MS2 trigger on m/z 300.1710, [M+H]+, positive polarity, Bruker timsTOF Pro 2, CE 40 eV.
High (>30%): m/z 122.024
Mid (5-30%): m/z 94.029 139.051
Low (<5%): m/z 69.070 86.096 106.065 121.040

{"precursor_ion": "C17H22N3O2+", "formula": "C17H21N3O2", "smiles": "Oc1ccc(C(=O)NCC(Nc2ccccc2)C(C)C)cn1"}
